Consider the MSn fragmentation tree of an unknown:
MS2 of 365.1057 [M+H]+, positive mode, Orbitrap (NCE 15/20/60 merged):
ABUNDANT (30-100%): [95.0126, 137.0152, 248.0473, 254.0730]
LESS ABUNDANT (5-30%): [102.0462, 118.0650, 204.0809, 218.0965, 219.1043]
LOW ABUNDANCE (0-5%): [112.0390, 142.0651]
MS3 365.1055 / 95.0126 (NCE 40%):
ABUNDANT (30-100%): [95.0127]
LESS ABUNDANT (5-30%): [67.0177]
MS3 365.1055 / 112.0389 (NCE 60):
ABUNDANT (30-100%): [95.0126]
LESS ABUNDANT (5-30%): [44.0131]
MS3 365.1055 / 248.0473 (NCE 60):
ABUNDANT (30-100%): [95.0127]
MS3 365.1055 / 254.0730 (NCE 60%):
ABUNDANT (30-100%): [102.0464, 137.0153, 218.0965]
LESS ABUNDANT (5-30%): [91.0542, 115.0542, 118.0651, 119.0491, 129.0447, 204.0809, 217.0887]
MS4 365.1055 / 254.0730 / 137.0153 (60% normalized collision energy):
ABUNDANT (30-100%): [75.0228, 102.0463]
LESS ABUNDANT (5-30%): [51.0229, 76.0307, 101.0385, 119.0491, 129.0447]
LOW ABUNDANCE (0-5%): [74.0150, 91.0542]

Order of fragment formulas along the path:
C21H18ClN2O2+, minus C16H15ClN2 gives C5H3O2+
C21H18ClN2O2+, minus C16H12ClN gives C5H6NO2+
C21H18ClN2O2+, minus C8H7N gives C13H11ClNO2+
C21H18ClN2O2+, minus C5H5NO2 gives C16H13ClN+, minus C8H7N gives C8H6Cl+
{"formula": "C21H17ClN2O2", "smiles": "O=C(NCC(c1ccccc1Cl)c1c[nH]c2ccccc12)c1ccco1"}
